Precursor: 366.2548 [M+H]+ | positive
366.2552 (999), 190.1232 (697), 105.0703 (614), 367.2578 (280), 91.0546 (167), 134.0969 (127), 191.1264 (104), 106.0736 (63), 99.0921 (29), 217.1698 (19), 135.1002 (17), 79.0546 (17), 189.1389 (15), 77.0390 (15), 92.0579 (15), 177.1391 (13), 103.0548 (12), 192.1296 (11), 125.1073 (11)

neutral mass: 365.2467
formula: C23H31N3O
precursor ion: C23H32N3O+
smiles: Cc1ccc(CC(=O)NCCCN2CCN(Cc3ccccc3)CC2)cc1
name: N-[3-(4-benzylpiperazin-1-yl)propyl]-2-(4-methylphenyl)acetamide
instrument: Bruker timsTOF Pro 2
collision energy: stepped 20/40/60 eV
ccs: 197.6
